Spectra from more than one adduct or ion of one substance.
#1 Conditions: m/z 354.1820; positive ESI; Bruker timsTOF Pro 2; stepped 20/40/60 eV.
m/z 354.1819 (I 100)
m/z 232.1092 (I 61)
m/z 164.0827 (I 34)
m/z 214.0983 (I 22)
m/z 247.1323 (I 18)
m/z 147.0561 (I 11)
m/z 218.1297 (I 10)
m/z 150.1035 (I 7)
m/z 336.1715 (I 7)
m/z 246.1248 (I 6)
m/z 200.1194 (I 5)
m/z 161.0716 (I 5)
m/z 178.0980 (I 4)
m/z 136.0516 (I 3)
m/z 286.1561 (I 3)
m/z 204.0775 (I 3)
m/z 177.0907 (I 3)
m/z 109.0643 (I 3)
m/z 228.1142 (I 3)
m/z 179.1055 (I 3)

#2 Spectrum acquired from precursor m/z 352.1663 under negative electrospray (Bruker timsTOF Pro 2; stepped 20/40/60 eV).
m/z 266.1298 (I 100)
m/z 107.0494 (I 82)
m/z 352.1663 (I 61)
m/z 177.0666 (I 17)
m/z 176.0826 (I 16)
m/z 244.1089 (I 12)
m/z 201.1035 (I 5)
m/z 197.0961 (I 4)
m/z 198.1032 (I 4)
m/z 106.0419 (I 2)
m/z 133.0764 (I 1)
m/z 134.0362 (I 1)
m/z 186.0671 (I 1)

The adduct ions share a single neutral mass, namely 353.1747 from 354.1820 as [M+H]+; 353.1736 from 352.1663 as [M-H]-.
Give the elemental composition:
C20H23N3O3
Annotate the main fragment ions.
from the [M-H]- precursor, 266.1298 C16H16N3O-; 244.1089 C13H14N3O2-; 177.0666 C9H9N2O2-; 176.0826 C9H10N3O-; 107.0494 C7H7O-
Proposed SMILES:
CCC(Oc1ccccc1C)C(=O)Nc1ccc(NC(=O)C2CC2)nc1
